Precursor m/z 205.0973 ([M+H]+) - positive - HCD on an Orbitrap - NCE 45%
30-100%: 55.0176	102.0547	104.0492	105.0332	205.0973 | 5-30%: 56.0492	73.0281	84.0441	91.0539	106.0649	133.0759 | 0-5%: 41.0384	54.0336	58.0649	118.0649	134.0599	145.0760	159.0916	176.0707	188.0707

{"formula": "C11H12N2O2", "smiles": "O=C(O)C1CN=C(c2ccccc2)NC1"}
